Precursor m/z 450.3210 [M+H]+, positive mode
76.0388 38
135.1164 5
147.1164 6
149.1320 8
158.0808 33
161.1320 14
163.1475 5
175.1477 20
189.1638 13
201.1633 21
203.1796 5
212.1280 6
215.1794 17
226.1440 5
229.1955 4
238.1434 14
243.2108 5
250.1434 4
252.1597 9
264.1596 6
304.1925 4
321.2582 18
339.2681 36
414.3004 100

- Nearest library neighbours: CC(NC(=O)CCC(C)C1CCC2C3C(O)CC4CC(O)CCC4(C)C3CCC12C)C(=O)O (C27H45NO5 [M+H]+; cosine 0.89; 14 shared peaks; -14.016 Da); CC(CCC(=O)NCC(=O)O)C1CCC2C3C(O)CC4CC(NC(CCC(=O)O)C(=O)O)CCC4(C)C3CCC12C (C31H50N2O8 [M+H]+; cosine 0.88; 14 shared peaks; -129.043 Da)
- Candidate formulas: C24H45F2NO2S (-0.4 ppm), C26H43NO5 (-0.9 ppm), C19H40FN7O4 (+2.5 ppm); 15 CHNOPSFCl formulas within 5 ppm
- Candidate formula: C26H43NO5
- Annotated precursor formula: C26H44NO5+
- Peak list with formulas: 414.3004 C26H40NO3+; 339.2681 C24H35O+; 76.0388 C2H6NO2+
- RDB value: 6
- functional_groups: carboxylic acid, amide, alcohol, steroid-type tetracycle
- Structure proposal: CC(CCC(=O)NCC(=O)O)C1CCC2C3C(O)CC4CC(O)CCC4(C)C3CCC12C
- Instrument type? Orbitrap ID-X
- Energy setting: NCE 20
